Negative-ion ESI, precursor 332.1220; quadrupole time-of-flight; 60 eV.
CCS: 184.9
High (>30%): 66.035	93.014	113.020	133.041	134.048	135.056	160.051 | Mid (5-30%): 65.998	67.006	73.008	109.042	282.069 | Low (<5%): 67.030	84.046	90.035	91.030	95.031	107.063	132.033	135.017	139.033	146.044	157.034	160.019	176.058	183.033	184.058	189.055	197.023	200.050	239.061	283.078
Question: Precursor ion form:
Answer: [M-H]-
Question: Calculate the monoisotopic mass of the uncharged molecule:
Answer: 333.1289
Question: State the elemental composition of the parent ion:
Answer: C17H16F2N3O2-
Question: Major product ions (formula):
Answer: 135.056 C7H7N2O-, 93.014 C6H2F-, 66.035 C4H4N-
Question: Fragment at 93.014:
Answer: C6H2F-
Question: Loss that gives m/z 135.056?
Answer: C10H9F2NO
Question: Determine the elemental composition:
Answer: C17H17F2N3O2
Question: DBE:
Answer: 10
Question: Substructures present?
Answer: amide, benzene ring, pyrimidine, aryl fluoride
Question: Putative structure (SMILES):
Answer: CCC(NC(=O)c1cc(=O)[nH]c(C2CC2)n1)c1cc(F)ccc1F
Question: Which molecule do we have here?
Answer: 2-cyclopropyl-N-[1-(2,5-difluorophenyl)propyl]-6-oxo-1,6-dihydropyrimidine-4-carboxamide
